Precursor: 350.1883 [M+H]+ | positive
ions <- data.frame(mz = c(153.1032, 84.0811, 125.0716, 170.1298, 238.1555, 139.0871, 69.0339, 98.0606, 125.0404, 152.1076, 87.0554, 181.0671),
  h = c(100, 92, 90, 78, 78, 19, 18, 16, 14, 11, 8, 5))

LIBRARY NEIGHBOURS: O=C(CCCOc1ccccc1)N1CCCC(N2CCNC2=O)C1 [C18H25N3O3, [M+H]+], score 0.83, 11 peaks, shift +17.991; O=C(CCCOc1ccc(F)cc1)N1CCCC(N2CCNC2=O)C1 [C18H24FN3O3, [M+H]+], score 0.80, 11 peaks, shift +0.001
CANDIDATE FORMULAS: C16H29FNO4P (-2.3 ppm), C18H24FN3O3 (+2.4 ppm), C23H24FNO (-9.1 ppm); 39 CHNOPSFCl formulas within 10 ppm
FORMULA: C18H24FN3O3
SMILES: O=C(CCCOc1ccc(F)cc1)N1CCC(N2CCNC2=O)CC1
NAME: 1-{1-[4-(4-fluorophenoxy)butanoyl]piperidin-4-yl}imidazolidin-2-one
INSTRUMENT: Bruker timsTOF Pro 2
COLLISION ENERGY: 40 eV
CCS: 182.0
